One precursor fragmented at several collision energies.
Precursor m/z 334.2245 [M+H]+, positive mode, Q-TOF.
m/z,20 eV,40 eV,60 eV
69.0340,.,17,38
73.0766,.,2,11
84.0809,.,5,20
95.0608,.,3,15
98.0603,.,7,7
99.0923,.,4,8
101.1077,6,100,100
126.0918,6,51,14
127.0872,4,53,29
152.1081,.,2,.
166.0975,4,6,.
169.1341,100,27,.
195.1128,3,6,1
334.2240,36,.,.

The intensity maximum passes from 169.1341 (C9H17N2O+) at low energy to 101.1077 (C5H13N2+) at high energy.
- Major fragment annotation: 169.1341 C9H17N2O+, 127.0872 C6H11N2O+, 126.0918 C7H12NO+, 101.1077 C5H13N2+, 95.0608 C5H7N2+, 84.0809 C5H10N+, 73.0766 C3H9N2+, 69.0340 C4H5O+
- Based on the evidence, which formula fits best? C17H27N5O2
- SMILES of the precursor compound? Cn1cc(CCCNC(=O)N2CCCN(C(=O)C3CC3)CC2)cn1
